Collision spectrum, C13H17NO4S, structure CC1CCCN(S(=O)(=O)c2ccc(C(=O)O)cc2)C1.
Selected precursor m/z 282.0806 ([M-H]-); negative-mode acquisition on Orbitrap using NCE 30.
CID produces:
63.962 5
64.970 22
139.994 22
141.001 100
162.059 48
238.090 88
282.080 11
